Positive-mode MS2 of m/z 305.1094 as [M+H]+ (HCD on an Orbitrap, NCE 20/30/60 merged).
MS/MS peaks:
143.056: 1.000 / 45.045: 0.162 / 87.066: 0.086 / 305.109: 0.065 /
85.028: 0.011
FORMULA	C10H16N4O7
CLASS	Organooxygen compounds
GROUPS	alcohol, glycoside, pyrimidine
NAME	Vicine
SMILES	Nc1nc(=O)c(OC2OC(CO)C(O)C(O)C2O)c(N)[nH]1
REPORTED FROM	Vicia faba, Momordica charantia and others
